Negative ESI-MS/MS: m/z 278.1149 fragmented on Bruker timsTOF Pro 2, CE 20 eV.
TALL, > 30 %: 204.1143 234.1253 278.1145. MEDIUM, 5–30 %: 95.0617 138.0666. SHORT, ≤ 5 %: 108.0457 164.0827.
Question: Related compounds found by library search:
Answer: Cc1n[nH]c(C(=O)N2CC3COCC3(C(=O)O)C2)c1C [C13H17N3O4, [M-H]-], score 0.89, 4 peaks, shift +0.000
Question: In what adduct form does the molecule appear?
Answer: [M-H]-
Question: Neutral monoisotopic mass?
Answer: 279.1219
Question: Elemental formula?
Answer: C13H17N3O4
Question: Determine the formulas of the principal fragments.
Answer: 234.1253 C12H16N3O2-; 204.1143 C11H14N3O-; 164.0827 C8H10N3O-; 138.0666 C6H8N3O-; 108.0457 C6H6NO-; 95.0617 C5H7N2-
Question: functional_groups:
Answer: carboxylic acid; amide; pyrrolidine; pyrazole
Question: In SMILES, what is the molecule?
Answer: Cc1cnn(C)c1C(=O)N1CC2COCC2(C(=O)O)C1
